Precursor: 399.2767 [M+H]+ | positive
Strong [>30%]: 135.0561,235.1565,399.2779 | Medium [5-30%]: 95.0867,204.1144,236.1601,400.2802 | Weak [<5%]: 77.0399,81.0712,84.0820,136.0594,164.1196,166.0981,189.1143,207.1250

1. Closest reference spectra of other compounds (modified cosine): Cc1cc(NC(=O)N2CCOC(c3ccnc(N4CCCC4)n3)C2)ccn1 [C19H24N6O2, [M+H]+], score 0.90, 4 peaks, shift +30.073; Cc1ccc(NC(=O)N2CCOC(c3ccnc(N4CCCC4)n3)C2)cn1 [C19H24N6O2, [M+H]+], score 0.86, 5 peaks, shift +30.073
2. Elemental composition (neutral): C23H34N4O2
3. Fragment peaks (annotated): 235.1565 C12H19N4O+, 207.1250 C10H15N4O+, 204.1144 C11H14N3O+, 135.0561 C7H7N2O+, 95.0867 C7H11+
4. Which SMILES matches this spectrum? CN(C(=O)C1CCC(C2CCC2)CC1)C1CCN(C(=O)c2cc3n(n2)CCC3)C1
5. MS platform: Bruker timsTOF Pro 2
6. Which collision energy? 20/40/60 eV combined
7. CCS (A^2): 209.7
